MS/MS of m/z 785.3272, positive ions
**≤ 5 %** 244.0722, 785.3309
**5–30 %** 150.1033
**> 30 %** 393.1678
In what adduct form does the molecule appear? [2M+H]+. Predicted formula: C20H20N6O3. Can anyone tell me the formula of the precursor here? C40H41N12O6+. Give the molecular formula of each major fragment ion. 393.1678 C20H21N6O3+; 150.1033 C8H12N3+. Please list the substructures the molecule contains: amide; pyridine; furan. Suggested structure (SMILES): Cc1noc2nc(-c3ccco3)cc(C(=O)NCc3nnc4n3CCCCC4)c12. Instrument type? Bruker timsTOF Pro 2. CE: 20/40/60 eV combined. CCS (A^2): 263.3.
